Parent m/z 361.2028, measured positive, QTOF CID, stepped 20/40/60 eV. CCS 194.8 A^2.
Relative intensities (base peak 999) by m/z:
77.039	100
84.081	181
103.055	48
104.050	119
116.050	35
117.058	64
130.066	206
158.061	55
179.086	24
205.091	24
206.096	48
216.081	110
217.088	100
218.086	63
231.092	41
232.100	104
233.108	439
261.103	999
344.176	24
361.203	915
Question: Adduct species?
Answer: [M+H]+
Question: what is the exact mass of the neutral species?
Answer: 360.1950
Question: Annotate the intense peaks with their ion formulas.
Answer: 261.103 C17H13N2O+, 233.108 C16H13N2+, 232.100 C16H12N2+, 216.081 C16H10N+, 84.081 C5H10N+
Question: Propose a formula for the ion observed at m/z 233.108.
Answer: C16H13N2+
Question: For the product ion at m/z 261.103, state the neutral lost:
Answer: C5H12N2
Question: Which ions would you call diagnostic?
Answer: 84.081 = tetrahydropyridinium (piperidine type), 77.039 = phenyl
Question: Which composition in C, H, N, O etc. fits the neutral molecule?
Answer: C22H24N4O
Question: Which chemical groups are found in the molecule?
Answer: amide; secondary amine; benzene ring; piperidine; pyrazole
Question: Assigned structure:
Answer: Cc1ccccc1-c1nn(-c2ccccc2)cc1C(=O)NC1CCCNC1
Question: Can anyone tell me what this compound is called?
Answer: 3-(2-methylphenyl)-1-phenyl-N-[(3S)-piperidin-3-yl]-1H-pyrazole-4-carboxamide
